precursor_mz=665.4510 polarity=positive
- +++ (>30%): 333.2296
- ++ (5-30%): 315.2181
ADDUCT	[2M+H]+
NEUTRAL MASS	332.2212
FORMULA	C18H28N4O2
PRECURSOR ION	C36H57N8O4+
FRAGMENTS	333.2296 C18H29N4O2+; 315.2181 C18H27N4O+
GROUPS	amide; alcohol
SMILES	Cn1cnnc1C1CC(O)C(CNC(=O)C2(C3CCC3)CCC2)C1
INSTRUMENT	Bruker timsTOF Pro 2
COLLISION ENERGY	40 eV
CCS	256.3
